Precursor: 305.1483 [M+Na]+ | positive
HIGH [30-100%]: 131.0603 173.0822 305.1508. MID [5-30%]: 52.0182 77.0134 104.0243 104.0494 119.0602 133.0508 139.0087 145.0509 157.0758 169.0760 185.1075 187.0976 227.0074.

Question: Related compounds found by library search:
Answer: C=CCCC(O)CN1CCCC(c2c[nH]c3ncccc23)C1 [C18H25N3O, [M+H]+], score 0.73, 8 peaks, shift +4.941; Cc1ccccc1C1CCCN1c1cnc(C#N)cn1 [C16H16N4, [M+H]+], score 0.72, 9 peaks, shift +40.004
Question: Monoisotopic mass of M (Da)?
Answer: 282.1593
Question: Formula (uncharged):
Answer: C15H18N6
Question: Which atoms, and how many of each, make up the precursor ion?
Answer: C15H18N6Na+
Question: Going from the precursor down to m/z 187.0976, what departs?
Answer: C5H7N2Na
Question: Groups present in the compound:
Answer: pyridine
Question: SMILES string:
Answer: CCC(CC)Nc1ccc2nnc(-c3ccccn3)n2n1
Question: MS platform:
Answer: Orbitrap ID-X, MSn scans merged into one pseudo-MS2
Question: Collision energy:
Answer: stepped or merged NCE 20/40/45/60
